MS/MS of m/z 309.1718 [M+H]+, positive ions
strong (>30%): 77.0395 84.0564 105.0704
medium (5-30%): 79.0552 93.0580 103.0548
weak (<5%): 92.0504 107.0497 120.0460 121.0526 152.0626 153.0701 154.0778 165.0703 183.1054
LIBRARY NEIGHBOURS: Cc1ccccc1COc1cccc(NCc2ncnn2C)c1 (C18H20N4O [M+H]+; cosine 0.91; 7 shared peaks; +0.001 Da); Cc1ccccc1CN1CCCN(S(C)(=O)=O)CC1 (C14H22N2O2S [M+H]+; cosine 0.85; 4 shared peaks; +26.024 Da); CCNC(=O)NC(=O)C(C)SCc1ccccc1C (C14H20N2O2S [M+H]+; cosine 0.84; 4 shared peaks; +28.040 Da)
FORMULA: C18H20N4O
FRAGMENTS: 105.0704 C8H9+, 84.0564 C3H6N3+, 77.0395 C6H5+
GROUPS: aniline nitrogen, benzene ring
SMILES: Cc1cccc(COc2cccc(NCc3ncnn3C)c2)c1
INSTRUMENT: Bruker timsTOF Pro 2
COLLISION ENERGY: 60 eV
CCS: 167.3
